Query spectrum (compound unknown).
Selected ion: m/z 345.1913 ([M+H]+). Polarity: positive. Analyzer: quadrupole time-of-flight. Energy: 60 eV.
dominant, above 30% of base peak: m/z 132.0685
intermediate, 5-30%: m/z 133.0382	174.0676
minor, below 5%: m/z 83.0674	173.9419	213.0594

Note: [M+H]+ assumed; M = 345.1913 - 1.0073 = 344.1840 Da.
A 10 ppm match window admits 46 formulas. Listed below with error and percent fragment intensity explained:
C11H21FN10O2 +2.1 ppm, 95%
C18H24N4O3 -2.4 ppm, 94%
C14H20N10O +5.4 ppm, 94%
Both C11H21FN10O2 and C18H24N4O3 rationalize the MS/MS pattern to the same extent, and the correct formula is C18H24N4O3 (-2.4 ppm, RDBE 9).
Fragment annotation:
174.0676 C9H8N3O+, loss of C9H17NO2
132.0685 C8H8N2+, loss of C10H17N2O3
Bond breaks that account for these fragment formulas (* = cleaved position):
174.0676 *C(=O)NCc1ccn2ccnc2c1
132.0685 *Cc1ccn2ccnc2c1
It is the C18H24N4O3 compound drawn as O=C(NCc1ccn2ccnc2c1)N1CCOCC2(CCOCC2)C1.
